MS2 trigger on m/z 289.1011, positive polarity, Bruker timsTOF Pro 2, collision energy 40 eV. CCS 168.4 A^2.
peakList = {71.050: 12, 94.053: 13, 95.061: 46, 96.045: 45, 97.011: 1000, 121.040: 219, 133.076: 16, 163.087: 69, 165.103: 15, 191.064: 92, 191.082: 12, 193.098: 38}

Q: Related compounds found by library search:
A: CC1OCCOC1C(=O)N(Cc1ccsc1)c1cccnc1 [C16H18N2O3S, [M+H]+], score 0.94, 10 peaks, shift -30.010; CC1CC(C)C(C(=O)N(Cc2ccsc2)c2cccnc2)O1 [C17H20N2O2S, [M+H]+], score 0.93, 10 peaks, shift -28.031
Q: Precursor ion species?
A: [M+H]+
Q: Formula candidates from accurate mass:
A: C15H16N2O2S (+2.0 ppm), C14H21ClO2S (-4.4 ppm), C12H15ClF2N4 (-5.2 ppm); 43 CHNOPSFCl formulas within 10 ppm
Q: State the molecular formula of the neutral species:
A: C15H16N2O2S
Q: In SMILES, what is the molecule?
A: O=C(C1CCCO1)N(Cc1ccsc1)c1cccnc1
